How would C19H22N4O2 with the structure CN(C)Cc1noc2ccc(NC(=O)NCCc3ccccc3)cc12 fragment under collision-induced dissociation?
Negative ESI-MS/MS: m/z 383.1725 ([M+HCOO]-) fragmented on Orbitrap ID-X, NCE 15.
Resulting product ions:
- 30-100%: 279.1003 337.1660 [C19H21N4O2-]
- 5-30%: 44.9977 132.0325 [C7H4N2O-]
- 0-5%: 61.9877 190.0975 [C10H12N3O-] 383.1716
